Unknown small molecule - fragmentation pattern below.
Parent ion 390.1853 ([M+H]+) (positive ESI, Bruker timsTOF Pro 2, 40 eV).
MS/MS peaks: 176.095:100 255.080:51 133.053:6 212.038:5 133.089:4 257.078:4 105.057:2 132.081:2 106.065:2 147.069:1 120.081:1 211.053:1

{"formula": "C20H27N3O3S", "rdbe": "9", "smiles": "CCN(CCNC(=O)c1ccc(C)c(NS(C)(=O)=O)c1)c1ccccc1C"}
